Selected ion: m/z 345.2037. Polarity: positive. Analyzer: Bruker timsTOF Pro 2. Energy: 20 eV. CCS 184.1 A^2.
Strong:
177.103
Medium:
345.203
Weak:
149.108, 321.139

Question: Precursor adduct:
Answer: [M+H]+
Question: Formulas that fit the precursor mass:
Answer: C17H24N6O2 (+1.0 ppm), C14H28ClF3N4 (+2.8 ppm), C15H29N4O3P (-3.8 ppm), C19H30F2OS (-6.2 ppm), C13H30ClFN4O3 (-7.6 ppm); 36 CHNOPSFCl formulas within 10 ppm
Question: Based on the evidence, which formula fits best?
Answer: C17H24N6O2
Question: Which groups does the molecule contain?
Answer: amide, piperidine, pyrazole
Question: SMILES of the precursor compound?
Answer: CCCn1ncc(C(=O)N2CCCC(c3nc(=O)[nH][nH]3)C2)c1C1CC1
